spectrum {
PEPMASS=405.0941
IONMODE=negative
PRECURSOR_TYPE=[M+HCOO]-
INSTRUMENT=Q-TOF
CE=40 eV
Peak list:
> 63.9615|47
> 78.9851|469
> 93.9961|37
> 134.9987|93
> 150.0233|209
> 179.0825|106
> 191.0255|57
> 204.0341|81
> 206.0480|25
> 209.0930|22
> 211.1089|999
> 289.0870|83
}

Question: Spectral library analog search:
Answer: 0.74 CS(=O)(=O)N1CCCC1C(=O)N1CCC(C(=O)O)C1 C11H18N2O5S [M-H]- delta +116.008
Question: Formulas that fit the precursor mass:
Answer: C12H19F3N2O5S (-2.2 ppm), C11H17N6O6P (+3.3 ppm), C11H18F2N2O9 (-5.9 ppm), C17H25ClO2S2 (-7.1 ppm), C13H17F5N2O2S (+7.8 ppm); 121 CHNOPSFCl formulas within 10 ppm
Question: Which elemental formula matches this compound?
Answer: C12H19F3N2O5S
Question: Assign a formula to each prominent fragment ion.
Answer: 211.1089 C10H15N2O3-, 204.0341 C7H10NO4S-, 150.0233 C4H8NO3S-, 93.9961 CH4NO2S-, 78.9851 CH3O2S-, 63.9615 O2S-
Question: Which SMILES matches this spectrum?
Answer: COC1CC(C(=O)N2CCC(O)(C(F)(F)F)C2)N(S(C)(=O)=O)C1
Question: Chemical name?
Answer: 1-[(2R,4S)-1-methanesulfonyl-4-methoxypyrrolidine-2-carbonyl]-3-(trifluoromethyl)pyrrolidin-3-ol
